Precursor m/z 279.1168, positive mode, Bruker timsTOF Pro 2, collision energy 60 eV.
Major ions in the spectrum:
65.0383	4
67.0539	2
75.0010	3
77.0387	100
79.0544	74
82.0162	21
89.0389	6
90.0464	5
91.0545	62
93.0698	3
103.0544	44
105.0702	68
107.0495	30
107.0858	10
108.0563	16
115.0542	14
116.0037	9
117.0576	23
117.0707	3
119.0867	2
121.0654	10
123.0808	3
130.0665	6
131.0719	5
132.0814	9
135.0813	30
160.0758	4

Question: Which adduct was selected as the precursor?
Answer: [M+H]+
Question: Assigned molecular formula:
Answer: C14H18N2O2S
Question: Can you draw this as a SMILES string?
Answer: Cc1ccc(C)c(OCc2nnc(SCCC)o2)c1
